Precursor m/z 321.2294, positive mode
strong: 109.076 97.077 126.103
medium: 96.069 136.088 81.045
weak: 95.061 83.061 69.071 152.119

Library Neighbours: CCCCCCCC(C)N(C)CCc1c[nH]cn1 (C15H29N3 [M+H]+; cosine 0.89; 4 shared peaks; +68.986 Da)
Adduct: [M+H]+
Candidate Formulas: C10H28N10S (+0.7 ppm), C17H28N4O2 (+2.8 ppm), C16H33ClN2O2 (-2.9 ppm), C12H26F2N8 (-8.5 ppm); 12 CHNOPSFCl formulas within 10 ppm
Formula: C17H28N4O2
Precursor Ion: C17H29N4O2+
Fragments: 126.103 C6H12N3+, 109.076 C6H9N2+, 97.077 C5H9N2+
Smiles: CC(NC(=O)CC1CCCCC1)C(=O)NCCc1nccn1C
Name: 2-(2-cyclohexylacetamido)-N-[2-(1-methyl-1H-imidazol-2-yl)ethyl]propanamide
Instrument: Bruker timsTOF Pro 2
Collision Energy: 60 eV
Ccs: 180.0
